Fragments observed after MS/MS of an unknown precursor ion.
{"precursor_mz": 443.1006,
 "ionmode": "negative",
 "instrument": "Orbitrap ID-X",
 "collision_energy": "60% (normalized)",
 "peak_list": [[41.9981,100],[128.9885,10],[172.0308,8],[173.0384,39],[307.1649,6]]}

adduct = [M-H]-
formula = C18H19F3N4O4S
groups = amide, lactam, sulfonamide, benzene ring, piperazine, trifluoromethyl
smiles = CN(C)S(=O)(=O)c1c[nH]c(C(=O)N2CCNC(=O)C2c2ccc(C(F)(F)F)cc2)c1
